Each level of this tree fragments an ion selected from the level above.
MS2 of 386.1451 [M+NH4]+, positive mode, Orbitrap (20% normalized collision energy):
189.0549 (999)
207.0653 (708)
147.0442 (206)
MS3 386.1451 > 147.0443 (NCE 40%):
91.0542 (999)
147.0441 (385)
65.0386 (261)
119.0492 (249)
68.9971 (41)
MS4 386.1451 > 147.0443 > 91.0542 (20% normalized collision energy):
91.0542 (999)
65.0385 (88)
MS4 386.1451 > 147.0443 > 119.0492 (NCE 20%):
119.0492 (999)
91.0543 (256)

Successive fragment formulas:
C17H24NO9+ -(C8H17NO7)-> C9H7O2+ -(C2O2)-> C7H7+
C17H24NO9+ -(C8H17NO7)-> C9H7O2+ -(CO)-> C8H7O+
- What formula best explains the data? C17H20O9
- Natural-product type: Shikimates and Phenylpropanoids > Coumarins
- Can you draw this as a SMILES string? c1c(CCC(=O)O)c(OC2OC(CO)C(O)C(O)C2O)cc2occc12
- Which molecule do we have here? Cnidioside A
